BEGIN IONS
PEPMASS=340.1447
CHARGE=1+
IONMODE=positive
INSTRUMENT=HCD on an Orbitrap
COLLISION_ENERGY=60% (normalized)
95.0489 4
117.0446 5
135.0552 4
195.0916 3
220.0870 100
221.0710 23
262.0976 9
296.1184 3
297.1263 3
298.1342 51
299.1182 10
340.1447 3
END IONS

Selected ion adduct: [M+H]+. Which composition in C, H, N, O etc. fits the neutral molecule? C22H17N3O. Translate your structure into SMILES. CC(=O)Nc1ccc2nc(-c3ccccc3)c(-c3ccccc3)nc2c1.
